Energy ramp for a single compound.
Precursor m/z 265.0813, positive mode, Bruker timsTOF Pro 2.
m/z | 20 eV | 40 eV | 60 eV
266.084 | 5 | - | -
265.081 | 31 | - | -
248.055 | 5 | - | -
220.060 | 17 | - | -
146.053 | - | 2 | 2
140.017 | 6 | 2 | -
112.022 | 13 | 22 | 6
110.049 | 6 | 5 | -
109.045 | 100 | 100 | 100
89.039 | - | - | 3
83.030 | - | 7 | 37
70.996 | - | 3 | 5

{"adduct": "[M+H]+", "formula": "C13H13FN2OS", "name": "N-[(4-fluorophenyl)methyl]-2-(2-methyl-1,3-thiazol-4-yl)acetamide", "smiles": "c1cc(F)ccc1CNC(=O)Cc1csc(C)n1"}
